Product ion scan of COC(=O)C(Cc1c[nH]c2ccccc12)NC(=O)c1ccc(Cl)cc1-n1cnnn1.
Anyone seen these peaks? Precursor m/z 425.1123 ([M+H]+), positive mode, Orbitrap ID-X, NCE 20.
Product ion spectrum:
202.086 999 C12H12NO2+
160.076 705 C10H10NO+
179.001 266
196.027 181
130.065 124 C9H8N+
170.060 104 C11H8NO+
154.005 64 C7H5ClNO+
320.058 57
220.027 39
219.113 36 C12H15N2O2+
236.022 34
337.085 25
354.100 24
